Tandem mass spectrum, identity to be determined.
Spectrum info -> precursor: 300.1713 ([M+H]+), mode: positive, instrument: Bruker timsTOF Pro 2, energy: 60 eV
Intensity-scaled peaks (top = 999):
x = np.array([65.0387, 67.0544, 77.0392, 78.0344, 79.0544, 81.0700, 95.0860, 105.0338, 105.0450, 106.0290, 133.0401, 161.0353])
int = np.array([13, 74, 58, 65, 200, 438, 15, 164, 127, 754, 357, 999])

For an [M+H]+ ion, the uncharged species has mass 300.1713 - 1.0073 = 299.1640 Da.
For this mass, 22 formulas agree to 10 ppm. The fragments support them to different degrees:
C10H21N9S -0.1 ppm, 61%
C14H22FN3O3 -1.7 ppm, 58%
C17H21N3O2 +2.2 ppm, 100%
C10H18FN9O +7.3 ppm, 69%
m/z 161.0353 fits C8H5N2O2+ from C17H21N3O2 but has no sub-formula in C10H18FN9O.
Top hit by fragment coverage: C17H21N3O2 [+2.2 ppm, RDBE 9]
My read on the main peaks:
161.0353 C8H5N2O2+, loss of C9H17N
133.0401 C7H5N2O+, loss of C10H17NO
105.0450 C6H5N2+, loss of C11H17NO2
105.0338 C7H5O+, loss of C10H17N3O
81.0700 C6H9+, loss of C11H13N3O2
79.0544 C6H7+, loss of C11H15N3O2
77.0392 C6H5+, loss of C11H17N3O2; phenyl
67.0544 C5H7+, loss of C12H15N3O2
Record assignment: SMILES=O=C(NC1C2CCCC1CCC2)c1n[nH]c2ccc(O)cc12; formula=C17H21N3O2
